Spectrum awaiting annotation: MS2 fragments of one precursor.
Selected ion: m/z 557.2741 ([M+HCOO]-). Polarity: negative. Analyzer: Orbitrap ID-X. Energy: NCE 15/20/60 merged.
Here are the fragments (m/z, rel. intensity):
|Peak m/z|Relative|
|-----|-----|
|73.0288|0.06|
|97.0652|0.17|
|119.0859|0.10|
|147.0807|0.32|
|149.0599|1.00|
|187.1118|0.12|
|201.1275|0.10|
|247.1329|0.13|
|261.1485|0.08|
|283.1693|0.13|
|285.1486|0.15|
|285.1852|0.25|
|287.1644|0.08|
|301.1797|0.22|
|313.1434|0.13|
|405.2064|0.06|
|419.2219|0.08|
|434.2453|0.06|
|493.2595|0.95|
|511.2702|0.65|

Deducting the [M+HCOO]- adduct from the precursor gives 557.2741 - 44.9982 = 512.2759 Da.
The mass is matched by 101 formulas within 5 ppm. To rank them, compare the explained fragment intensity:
C30H40O7 -2.9 ppm, 100%
C29H43F3S2 +0.1 ppm, 87%
C28H39F3O5 +1.8 ppm, 87%
Selected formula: C30H40O7 (error -2.9 ppm, RDBE 11).
Fragments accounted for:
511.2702 C30H39O7-, loss of formic acid from the adduct (CH2O2)
493.2595 C30H37O6-, loss of CH4O3
285.1852 C19H25O2-, loss of C12H16O7
149.0599 C9H9O2-, loss of C22H32O7
147.0807 C10H11O-, loss of C21H30O8
Pathway/superclass/class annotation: Terpenoids; Triterpenoids; Lanostane, Tirucallane and Euphane triterpenoids
What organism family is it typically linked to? Ganodermataceae
Output: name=Ganoderenic Acid D; formula=C30H40O7; smiles=CC(=CC(=O)CC(C)C(=O)O)C1CC(=O)C2(C)C3=C(C(=O)CC12C)C1(C)CCC(=O)C(C)(C)C1CC3O
